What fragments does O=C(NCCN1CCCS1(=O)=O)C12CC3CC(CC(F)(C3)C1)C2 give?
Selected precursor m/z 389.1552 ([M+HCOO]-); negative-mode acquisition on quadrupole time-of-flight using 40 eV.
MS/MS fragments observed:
mz: 120.0129 ab: 100, mz: 343.1516 ab: 12, mz: 91.9797 ab: 10
CCS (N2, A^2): 187.1
